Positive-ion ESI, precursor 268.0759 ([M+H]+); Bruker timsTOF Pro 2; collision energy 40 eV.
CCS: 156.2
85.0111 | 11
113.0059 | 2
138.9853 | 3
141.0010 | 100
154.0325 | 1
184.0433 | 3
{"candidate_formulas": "C11H13N3O3S (+3.2 ppm), C14H9F4N (+5.7 ppm), C13H14ClNO3 (+9.0 ppm); 29 CHNOPSFCl formulas within 10 ppm", "formula": "C11H13N3O3S", "rdbe": "7", "smiles": "Cc1noc(CN(C)Cc2ccsc2C(=O)O)n1"}
